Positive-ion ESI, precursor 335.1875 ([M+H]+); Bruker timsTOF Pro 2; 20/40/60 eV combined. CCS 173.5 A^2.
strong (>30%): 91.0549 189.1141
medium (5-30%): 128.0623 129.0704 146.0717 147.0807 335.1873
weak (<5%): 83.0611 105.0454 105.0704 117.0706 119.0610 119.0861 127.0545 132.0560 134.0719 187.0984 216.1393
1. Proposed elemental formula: C20H22N4O
2. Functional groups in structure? amide, aniline nitrogen, nitrile, benzene ring, pyridine, piperazine
3. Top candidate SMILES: N#Cc1ccc(N2CCN(C(=O)CCCc3ccccc3)CC2)cn1
